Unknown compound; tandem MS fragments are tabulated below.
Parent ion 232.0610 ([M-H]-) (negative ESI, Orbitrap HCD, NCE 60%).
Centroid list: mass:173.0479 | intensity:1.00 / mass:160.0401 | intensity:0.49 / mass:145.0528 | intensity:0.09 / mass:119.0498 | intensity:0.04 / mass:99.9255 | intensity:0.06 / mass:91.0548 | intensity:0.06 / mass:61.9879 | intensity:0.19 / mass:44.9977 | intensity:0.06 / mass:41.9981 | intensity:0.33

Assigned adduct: [M-H]-. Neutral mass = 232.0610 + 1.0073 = 233.0683 Da.
The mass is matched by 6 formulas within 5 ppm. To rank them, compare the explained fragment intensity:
C12H11NO4 -2.3 ppm, 97%
C6H12N5O3P +2.1 ppm, 95%
C7H12ClN5O2 +1.4 ppm, 87%
C7H11F4NO3 +3.3 ppm, 25%
Rather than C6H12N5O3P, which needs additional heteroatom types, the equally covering C12H11NO4 is selected (-2.3 ppm, RDBE 8).
Assign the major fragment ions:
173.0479 C10H7NO2-, loss of C2H3O2
160.0401 C9H6NO2-, loss of C3H4O2
145.0528 C9H7NO-, loss of C3H3O3
119.0498 C8H7O-, loss of C4H3NO3
91.0548 C7H7-, loss of C5H3NO4
44.9977 CHO2-, loss of C11H9NO2
41.9981 CNO-, loss of C11H10O3; cyanate
Bond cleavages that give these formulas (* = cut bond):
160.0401 *N1C(=O)c2ccc(C)cc2C1=O
91.0548 *c1ccc(C)cc1*
The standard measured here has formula C12H11NO4 and structure Cc1ccc2c(c1)C(=O)N(C(C)C(=O)O)C2=O.
